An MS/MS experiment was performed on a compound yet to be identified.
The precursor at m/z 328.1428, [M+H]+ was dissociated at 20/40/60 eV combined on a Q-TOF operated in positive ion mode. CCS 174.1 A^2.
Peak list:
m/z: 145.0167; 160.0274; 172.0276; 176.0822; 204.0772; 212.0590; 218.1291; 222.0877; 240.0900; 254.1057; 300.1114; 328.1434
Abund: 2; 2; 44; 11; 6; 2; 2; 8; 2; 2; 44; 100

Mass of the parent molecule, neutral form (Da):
327.1350
Neutral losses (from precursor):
C2H4 (ethylene) to 300.1114
Write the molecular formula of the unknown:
C15H22ClN3O3
Assigned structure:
n1cc(N2CCC(C(=O)OCC)(C(C)C)C2)c(Cl)c(=O)n1C
